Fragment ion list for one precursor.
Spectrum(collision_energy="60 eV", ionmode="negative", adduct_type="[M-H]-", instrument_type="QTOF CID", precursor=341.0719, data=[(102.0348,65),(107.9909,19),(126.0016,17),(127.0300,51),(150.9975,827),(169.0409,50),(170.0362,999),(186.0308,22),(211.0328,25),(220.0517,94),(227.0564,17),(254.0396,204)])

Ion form [M-H]-; neutral M computed as 341.0719 + 1.0073 = 342.0792.
The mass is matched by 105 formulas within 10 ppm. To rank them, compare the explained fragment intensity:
C16H14N4O3S +1.5 ppm, 100%
C15H16ClFN2O4 +2.7 ppm, 100%
C14H16FN2O5P +3.2 ppm, 100%
C14H19N2O4PS -3.3 ppm, 100%
Coverage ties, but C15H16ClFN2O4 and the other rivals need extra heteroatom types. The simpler C16H14N4O3S is right (+1.5 ppm; RDBE 12).
Given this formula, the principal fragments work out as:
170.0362 C9H4N3O-, loss of C7H9NO2S
169.0409 C10H5N2O-, loss of C6H8N2O2S
150.9975 C6H3N2OS-, loss of C10H10N2O2
127.0300 C8H3N2-, loss of C8H10N2O3S
102.0348 C7H4N-, loss of C9H9N3O3S
Identified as Cc1nnc(-c2cccc(C(=O)Nc3nc4c(s3)COCC4)c2)o1 (molecular formula C16H14N4O3S).
